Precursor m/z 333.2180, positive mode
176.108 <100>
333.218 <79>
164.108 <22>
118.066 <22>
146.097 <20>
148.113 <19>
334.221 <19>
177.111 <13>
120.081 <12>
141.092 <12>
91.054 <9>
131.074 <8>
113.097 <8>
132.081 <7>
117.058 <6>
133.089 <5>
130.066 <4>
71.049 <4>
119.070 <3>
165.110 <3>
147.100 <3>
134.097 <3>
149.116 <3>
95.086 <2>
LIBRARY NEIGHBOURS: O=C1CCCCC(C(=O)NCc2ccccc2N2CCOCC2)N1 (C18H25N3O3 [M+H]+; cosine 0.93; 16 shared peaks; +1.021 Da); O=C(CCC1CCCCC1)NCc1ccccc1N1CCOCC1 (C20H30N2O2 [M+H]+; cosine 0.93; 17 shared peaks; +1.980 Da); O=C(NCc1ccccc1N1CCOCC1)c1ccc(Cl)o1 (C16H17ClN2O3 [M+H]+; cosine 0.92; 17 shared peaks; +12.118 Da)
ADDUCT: [M+H]+
CANDIDATE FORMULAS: C19H28N2O3 (+2.2 ppm), C17H33O4P (-2.8 ppm), C24H28O (-9.9 ppm); 19 CHNOPSFCl formulas within 10 ppm
FORMULA: C19H28N2O3
GROUPS: amide, aniline nitrogen, benzene ring, morpholine
SMILES: CCC1OCCCC1C(=O)NCc1ccccc1N1CCOCC1
INSTRUMENT: Bruker timsTOF Pro 2
COLLISION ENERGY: 20/40/60 eV combined
CCS: 179.4
